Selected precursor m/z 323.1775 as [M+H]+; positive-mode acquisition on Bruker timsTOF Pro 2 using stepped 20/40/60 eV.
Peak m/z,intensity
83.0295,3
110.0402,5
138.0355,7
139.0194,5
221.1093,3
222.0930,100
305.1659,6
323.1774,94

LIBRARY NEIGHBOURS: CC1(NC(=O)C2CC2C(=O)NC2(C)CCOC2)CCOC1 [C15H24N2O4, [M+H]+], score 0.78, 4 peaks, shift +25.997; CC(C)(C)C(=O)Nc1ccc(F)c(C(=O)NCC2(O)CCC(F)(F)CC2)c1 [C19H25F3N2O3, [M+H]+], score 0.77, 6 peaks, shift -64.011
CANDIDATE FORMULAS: C17H23FN2O3 (+3.0 ppm), C25H22 (-6.0 ppm), C15H31O3PS (-9.1 ppm), C22H23FO (-9.5 ppm); 30 CHNOPSFCl formulas within 10 ppm
FORMULA: C17H23FN2O3
GROUPS: amide, benzene ring, aryl fluoride
NAME: 5-(2,2-dimethylpropanamido)-2-fluoro-N-(oxan-3-yl)benzamide
SMILES: CC(C)(C)C(=O)Nc1ccc(F)c(C(=O)NC2CCCOC2)c1
